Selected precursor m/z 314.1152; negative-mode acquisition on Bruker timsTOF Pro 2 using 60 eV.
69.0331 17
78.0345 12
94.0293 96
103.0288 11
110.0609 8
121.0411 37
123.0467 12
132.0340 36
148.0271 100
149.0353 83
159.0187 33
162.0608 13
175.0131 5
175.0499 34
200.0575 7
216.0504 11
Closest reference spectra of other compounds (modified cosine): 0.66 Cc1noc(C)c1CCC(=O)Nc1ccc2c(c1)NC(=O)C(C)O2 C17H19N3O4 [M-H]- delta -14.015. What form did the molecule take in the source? [M-H]-. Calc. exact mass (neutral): 315.1219. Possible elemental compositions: C16H17N3O4 (+1.8 ppm), C13H24ClF2NOS (-3.3 ppm), C11H18ClN7O2 (+4.5 ppm); 43 CHNOPSFCl formulas within 10 ppm. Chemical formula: C16H17N3O4. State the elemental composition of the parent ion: C16H16N3O4-. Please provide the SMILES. Cc1noc(C)c1CC(=O)Nc1ccc2c(c1)NC(=O)C(C)O2. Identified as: 2-(3,5-dimethyl-1,2-oxazol-4-yl)-N-(2-methyl-3-oxo-3,4-dihydro-2H-1,4-benzoxazin-6-yl)acetamide.
